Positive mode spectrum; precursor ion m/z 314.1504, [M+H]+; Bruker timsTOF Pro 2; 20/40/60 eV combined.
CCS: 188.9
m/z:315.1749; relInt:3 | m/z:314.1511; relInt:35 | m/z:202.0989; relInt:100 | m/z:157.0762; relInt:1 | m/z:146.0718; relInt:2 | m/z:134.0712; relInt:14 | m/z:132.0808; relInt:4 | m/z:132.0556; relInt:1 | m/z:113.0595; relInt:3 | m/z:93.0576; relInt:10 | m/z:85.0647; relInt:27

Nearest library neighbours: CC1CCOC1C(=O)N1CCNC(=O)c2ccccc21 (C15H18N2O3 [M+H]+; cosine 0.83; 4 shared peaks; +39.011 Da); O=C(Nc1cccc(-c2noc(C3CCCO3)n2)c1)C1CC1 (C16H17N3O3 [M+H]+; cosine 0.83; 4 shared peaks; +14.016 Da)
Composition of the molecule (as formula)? C17H19N3O3
Product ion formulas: 202.0989 C11H12N3O+; 134.0712 C7H8N3+; 85.0647 C5H9O+
What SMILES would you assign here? O=C(Nc1cccc(-c2noc(C3CCOCC3)n2)c1)C1CC1
Compound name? N-{3-[5-(oxan-4-yl)-1,2,4-oxadiazol-3-yl]phenyl}cyclopropanecarboxamide
